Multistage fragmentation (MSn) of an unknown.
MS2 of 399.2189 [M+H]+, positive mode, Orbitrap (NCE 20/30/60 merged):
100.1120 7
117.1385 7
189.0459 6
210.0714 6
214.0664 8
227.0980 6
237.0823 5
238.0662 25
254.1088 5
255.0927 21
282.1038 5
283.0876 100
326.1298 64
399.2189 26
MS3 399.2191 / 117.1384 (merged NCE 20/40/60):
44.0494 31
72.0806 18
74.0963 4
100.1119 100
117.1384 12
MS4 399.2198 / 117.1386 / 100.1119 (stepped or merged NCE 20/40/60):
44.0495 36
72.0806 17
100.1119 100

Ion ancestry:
C22H28FN4O2+, minus C16H11FN2O2 gives C6H17N2+, minus H3N gives C6H14N+
{"formula": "C22H27FN4O2", "class": "Organoheterocyclic compounds > Indoles and derivatives > Indolines", "name": "Sunitinib", "smiles": "CCN(CC)CCNC(=O)c1c(C)[nH]c(C=C2C(=O)Nc3ccc(F)cc32)c1C"}
